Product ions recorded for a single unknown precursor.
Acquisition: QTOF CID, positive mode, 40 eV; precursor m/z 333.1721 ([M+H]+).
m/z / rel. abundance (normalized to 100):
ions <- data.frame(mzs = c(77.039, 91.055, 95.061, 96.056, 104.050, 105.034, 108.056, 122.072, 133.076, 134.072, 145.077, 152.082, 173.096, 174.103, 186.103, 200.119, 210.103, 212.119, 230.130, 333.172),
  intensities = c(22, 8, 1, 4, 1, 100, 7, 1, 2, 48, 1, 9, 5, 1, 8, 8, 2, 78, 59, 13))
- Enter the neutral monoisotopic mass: 332.1637
- What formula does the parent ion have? C20H21N4O+
- Give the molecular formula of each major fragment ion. 212.119 C13H14N3+; 200.119 C12H14N3+; 134.072 C7H8N3+; 105.034 C7H5O+; 77.039 C6H5+
- Assignment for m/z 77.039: C6H5+
- Determine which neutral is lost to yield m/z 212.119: C7H7NO
- What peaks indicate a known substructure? 105.034 = benzoyl, 91.055 = benzyl/tropylium, 77.039 = phenyl
- What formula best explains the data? C20H20N4O
- Calc. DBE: 13
- Which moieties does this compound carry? amide, benzene ring
- Which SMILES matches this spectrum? O=C(NC1CCc2nnc(Cc3ccccc3)n2C1)c1ccccc1
